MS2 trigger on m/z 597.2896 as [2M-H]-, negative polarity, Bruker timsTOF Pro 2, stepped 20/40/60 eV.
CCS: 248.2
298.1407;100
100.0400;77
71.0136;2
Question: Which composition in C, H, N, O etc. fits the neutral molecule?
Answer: C13H21N3O5
Question: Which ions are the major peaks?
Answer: 298.1407 C13H20N3O5-, 100.0400 C4H6NO2-
Question: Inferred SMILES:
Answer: C1C(C(=O)O)CN1C(=O)NC1CCN(C(=O)OCC)CC1
